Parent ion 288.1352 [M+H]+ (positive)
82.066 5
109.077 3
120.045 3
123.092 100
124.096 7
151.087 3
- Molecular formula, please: C15H17N3O3
- Connectivity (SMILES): Cc1nn(C)c(C)c1CC(=O)Nc1ccc(C(=O)O)cc1
- Instrument: Bruker timsTOF Pro 2
- Energy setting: 40 eV
